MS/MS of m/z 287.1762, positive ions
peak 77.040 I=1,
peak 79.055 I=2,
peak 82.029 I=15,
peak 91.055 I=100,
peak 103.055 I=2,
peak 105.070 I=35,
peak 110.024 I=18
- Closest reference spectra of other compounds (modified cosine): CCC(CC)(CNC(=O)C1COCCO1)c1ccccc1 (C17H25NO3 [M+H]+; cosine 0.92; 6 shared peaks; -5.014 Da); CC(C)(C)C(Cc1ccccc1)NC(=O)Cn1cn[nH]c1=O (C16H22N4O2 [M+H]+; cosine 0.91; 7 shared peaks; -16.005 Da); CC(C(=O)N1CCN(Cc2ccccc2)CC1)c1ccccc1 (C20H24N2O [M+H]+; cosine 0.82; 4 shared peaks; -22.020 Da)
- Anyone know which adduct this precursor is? [M+H]+
- If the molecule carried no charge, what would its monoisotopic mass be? 286.1681
- Top-ranked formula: C17H22N2O2
- Precursor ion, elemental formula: C17H23N2O2+
- What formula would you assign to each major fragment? 110.024 C5H4NO2+; 105.070 C8H9+; 91.055 C7H7+
- Deduced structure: O=C(Cc1ccon1)NCC(Cc1ccccc1)C(C)C
- Instrument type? Bruker timsTOF Pro 2
- Energy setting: 40 eV
- CCS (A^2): 165.6
